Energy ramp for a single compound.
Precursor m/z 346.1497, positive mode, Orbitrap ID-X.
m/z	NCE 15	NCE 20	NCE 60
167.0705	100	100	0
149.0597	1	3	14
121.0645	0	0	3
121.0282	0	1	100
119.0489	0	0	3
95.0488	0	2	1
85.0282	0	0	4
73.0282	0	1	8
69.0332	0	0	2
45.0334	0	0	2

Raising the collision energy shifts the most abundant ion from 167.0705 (C9H11O3+) to 121.0282 (C7H5O2+).
ADDUCT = [M+NH4]+
FRAGMENTS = 167.0705 C9H11O3+, 149.0597 C9H9O2+, 121.0282 C7H5O2+
FORMULA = C15H20O8
SMILES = c1(O)ccc(C(=O)CCOC2OC(CO)C(O)C(O)C2O)cc1
